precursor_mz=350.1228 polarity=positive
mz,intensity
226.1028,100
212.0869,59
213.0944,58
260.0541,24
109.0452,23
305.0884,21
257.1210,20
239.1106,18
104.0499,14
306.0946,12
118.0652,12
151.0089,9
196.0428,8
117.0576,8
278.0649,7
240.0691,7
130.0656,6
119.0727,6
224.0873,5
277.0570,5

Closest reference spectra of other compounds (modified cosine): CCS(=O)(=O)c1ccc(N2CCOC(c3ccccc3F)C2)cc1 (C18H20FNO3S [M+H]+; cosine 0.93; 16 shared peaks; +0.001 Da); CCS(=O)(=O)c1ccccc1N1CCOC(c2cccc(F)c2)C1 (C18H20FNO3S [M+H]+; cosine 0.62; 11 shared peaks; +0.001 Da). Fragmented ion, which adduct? [M+H]+. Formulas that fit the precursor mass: C18H20FNO3S (+2.1 ppm), C12H22F3NO5S (-4.5 ppm), C11H25Cl2N3O5 (-4.6 ppm); 80 CHNOPSFCl formulas within 10 ppm. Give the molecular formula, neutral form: C18H20FNO3S. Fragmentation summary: 305.0884 C16H16FNO2S+; 260.0541 C14H11FNOS+; 226.1028 C15H13FN+; 212.0869 C14H11FN+; 109.0452 C7H6F+. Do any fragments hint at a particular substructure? 109.0452 = fluorobenzyl. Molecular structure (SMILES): CCS(=O)(=O)c1ccc(N2CCOC(c3cccc(F)c3)C2)cc1. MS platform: Bruker timsTOF Pro 2. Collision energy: 40 eV. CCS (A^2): 191.0.
